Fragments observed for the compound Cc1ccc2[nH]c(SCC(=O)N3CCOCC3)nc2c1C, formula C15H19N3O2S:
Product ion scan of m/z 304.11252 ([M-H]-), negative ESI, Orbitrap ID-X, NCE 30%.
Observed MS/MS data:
176.04056 / 5% [C9H8N2S-], 189.04832 / 12% [C10H9N2S-], 217.04305 / 100% [C11H9N2OS-], 304.11171 / 7% [C15H18N3O2S-]
